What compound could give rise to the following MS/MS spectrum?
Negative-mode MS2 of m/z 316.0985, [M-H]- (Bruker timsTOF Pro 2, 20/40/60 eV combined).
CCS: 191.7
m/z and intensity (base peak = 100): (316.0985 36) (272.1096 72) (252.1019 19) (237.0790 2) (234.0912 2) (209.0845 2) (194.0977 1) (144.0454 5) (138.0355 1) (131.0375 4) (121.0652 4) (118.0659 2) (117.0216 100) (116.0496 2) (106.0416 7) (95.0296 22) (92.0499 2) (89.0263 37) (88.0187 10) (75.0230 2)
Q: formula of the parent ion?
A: C17H15FNO4-
Q: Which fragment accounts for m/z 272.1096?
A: C16H15FNO2-
Q: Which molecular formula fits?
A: C17H16FNO4
Q: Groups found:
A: carboxylic acid; amide; methoxy; benzene ring; aryl fluoride
Q: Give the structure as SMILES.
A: OC(=O)c1ccc(C(=O)NCCc2ccccc2OC)c(F)c1
